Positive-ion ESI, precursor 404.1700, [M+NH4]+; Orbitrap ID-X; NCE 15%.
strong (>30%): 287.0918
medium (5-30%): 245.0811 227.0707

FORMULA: C21H22O7
PRECURSOR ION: C21H26NO7+
CLASS: Phenylpropanoids and polyketides > Coumarins and derivatives > Pyranocoumarins
SMILES: CC=C(C)C(=O)OC1c2c(ccc3ccc(=O)oc23)OC(C)(C)C1OC(C)=O
REPORTED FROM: Peucedanum japonicum, Seseli gummiferum, Seseli cuneifolium, Angelica keiskei and 1 more
